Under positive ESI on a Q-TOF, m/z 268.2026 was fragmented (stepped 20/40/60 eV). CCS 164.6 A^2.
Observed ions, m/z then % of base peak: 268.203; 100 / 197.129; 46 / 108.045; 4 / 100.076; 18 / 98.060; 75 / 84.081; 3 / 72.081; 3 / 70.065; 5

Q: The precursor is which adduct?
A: [M+H]+
Q: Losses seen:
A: C4H9N (pyrrolidine) to 197.129
Q: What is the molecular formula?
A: C14H25N3O2
Q: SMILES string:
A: CC(CNC(=O)C1CCC(=O)N1C)CN1CCCC1
Q: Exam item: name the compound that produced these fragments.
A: 1-methyl-N-[2-methyl-3-(pyrrolidin-1-yl)propyl]-5-oxopyrrolidine-2-carboxamide
